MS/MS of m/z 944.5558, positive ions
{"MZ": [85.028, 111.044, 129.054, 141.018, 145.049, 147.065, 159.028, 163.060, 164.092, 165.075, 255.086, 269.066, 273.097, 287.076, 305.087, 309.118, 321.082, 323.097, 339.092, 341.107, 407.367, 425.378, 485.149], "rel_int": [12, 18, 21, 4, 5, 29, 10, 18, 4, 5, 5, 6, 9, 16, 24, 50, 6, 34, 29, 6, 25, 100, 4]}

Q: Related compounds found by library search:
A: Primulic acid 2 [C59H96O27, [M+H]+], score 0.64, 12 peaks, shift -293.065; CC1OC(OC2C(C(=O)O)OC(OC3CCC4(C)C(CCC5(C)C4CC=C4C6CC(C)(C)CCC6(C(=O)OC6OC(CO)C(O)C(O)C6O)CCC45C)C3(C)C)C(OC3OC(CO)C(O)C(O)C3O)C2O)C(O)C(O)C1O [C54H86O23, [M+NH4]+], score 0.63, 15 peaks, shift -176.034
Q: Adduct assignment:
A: [M+NH4]+
Q: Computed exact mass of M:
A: 926.5239
Q: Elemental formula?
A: C48H78O17
Q: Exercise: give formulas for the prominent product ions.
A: 425.378 C30H49O+; 407.367 C30H47+; 323.097 C12H19O10+; 309.118 C12H21O9+; 305.087 C12H17O9+; 147.065 C6H11O4+; 129.054 C6H9O3+; 111.044 C6H7O2+
Q: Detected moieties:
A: carboxylic acid; alcohol; glycoside
Q: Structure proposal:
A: CC1OC(OC2C(OC3C(OC4CCC5(C)C(CCC6(C)C5CC=C5C7CC(C)(C)CC(O)C7(C)CCC56C)C4(C)C)OC(C(=O)O)C(O)C3O)OC(CO)C(O)C2O)C(O)C(O)C1O
Q: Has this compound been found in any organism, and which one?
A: Pueraria montana, Abrus precatorius
Q: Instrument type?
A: Orbitrap ID-X
Q: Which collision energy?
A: 15% (normalized)
